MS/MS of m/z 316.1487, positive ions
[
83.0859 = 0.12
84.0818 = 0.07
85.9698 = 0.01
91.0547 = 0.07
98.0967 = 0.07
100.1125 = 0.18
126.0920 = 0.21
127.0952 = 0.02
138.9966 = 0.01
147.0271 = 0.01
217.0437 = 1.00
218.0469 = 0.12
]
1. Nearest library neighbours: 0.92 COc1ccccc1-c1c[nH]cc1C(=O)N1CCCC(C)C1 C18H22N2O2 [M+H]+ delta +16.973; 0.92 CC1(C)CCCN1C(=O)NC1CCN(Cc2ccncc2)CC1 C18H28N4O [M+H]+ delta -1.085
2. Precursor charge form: [M+H]+
3. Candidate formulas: C14H19F6N (-2.4 ppm), C15H26NO2PS (-2.4 ppm), C17H21N3OS (+2.8 ppm), C11H26ClN3O3S (+9.8 ppm); 35 CHNOPSFCl formulas within 10 ppm
4. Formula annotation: C17H21N3OS
5. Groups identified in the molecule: urea, benzene ring, piperidine, thiazole
6. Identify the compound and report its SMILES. CC1CCCN(C(=O)Nc2ncc(Cc3ccccc3)s2)C1
7. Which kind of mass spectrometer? Bruker timsTOF Pro 2
8. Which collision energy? 40 eV
9. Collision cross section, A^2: 181.0
